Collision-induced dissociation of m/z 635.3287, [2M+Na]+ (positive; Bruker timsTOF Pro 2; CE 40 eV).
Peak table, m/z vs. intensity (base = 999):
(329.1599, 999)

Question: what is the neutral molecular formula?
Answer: C15H22N4O3
